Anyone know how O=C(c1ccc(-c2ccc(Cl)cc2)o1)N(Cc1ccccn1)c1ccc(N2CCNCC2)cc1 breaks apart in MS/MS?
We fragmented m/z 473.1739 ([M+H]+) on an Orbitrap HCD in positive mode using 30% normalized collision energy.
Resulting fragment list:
{"mz": [147.0918,161.0711,176.1184,202.0976,203.1055,205.0054,226.1346,252.1129,267.1606,268.1685,295.1558,339.0896,380.1160,381.1243,473.1738],
 "intensity": [5,8,4,4,34,26,4,2,4,71,100,36,2,49,10],
 "ann": ["C9H11N2+","","C10H14N3+","C11H12N3O+","","C11H6ClO2+","C14H16N3+","C15H14N3O+","C16H19N4+","","C17H19N4O+","C19H16ClN2O2+","C21H19ClN3O2+","C21H20ClN3O2+","C27H26ClN4O2+"]}
